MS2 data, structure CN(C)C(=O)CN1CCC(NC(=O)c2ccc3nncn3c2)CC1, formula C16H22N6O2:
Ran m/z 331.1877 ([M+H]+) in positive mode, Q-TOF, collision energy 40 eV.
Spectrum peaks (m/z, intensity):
#Mass, Height
96.081, 24
146.035, 423
187.098, 27
198.067, 23
215.094, 1000
229.110, 24
258.136, 100
CCS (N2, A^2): 189.6
